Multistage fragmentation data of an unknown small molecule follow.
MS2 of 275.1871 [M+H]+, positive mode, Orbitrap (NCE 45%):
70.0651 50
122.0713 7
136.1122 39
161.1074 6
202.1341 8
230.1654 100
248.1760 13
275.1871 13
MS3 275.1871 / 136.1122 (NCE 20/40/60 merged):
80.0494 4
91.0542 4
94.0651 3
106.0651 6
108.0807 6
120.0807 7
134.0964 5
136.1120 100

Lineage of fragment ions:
C15H23N4O+, minus C6H9N3O gives C9H14N+
1. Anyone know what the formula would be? C15H22N4O
2. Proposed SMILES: NC(=O)c1cc(N2CCC(C3CCCN3)CC2)ccn1
